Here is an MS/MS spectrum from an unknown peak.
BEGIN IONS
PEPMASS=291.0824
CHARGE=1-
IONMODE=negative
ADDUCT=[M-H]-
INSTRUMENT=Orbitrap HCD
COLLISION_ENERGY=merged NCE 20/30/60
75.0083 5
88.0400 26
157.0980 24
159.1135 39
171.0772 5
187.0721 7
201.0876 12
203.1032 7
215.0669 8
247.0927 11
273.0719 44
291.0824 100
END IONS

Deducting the [M-H]- adduct from the precursor gives 291.0824 + 1.0073 = 292.0897 Da.
Entry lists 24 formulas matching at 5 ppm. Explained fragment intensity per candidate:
C11H17FN2O4S +1.3 ppm, 67%
C10H15F2N4O2P -1.3 ppm, 56%
C8H18F2N2O5S -2.6 ppm, 84%
C10H16N2O8 -3.4 ppm, 100%
Formula C10H16N2O8 matches the most product ion signal (-3.4 ppm, 4 rings plus double bonds).
My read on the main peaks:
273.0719 C10H13N2O7-, loss of water (H2O)
247.0927 C9H15N2O6-, loss of carbon dioxide (CO2)
215.0669 C8H11N2O5-, loss of C2H4O3
201.0876 C8H13N2O4-, loss of C2H2O4
159.1135 C7H15N2O2-, loss of C3O6
157.0980 C7H13N2O2-, loss of C3H2O6
88.0400 C3H6NO2-, loss of C7H9NO6
Which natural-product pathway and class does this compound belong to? Amino acids and Peptides; Small peptides
Which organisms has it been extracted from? Perilla frutescens, Microcystis aeruginosa
Taken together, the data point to EDTA (C10H16N2O8; O=C(O)CN(CCN(CC(=O)O)CC(=O)O)CC(=O)O).
